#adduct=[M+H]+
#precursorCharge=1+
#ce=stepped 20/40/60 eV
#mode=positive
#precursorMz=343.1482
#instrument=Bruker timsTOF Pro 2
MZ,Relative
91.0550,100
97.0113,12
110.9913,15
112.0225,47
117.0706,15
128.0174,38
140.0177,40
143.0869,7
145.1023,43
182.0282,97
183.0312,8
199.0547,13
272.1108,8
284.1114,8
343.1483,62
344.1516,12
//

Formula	C19H22N2O2S
Smiles	CC(=O)NCc1ccc(C(=O)NC(Cc2ccccc2)C2CC2)s1
Name	N-(1-cyclopropyl-2-phenylethyl)-5-(acetamidomethyl)thiophene-2-carboxamide
